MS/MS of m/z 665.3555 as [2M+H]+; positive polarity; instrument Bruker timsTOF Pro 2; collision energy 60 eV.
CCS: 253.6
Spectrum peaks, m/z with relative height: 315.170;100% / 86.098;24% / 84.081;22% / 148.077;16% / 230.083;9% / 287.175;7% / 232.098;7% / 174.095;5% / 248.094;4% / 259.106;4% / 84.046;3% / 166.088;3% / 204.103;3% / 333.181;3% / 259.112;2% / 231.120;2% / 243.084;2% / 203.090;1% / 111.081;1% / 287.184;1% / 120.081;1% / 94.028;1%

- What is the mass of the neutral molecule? 332.1736
- What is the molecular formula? C18H24N2O4
- Can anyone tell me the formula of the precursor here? C36H49N4O8+
- What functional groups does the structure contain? carboxylic acid; amide; lactam; benzene ring
- Which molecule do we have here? 2,4-dimethyl-5-[1-(2-methylpropyl)-5-oxopyrrolidine-3-amido]benzoic acid
- Proposed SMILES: Cc1cc(C)c(C(=O)O)cc1NC(=O)C1CC(=O)N(CC(C)C)C1
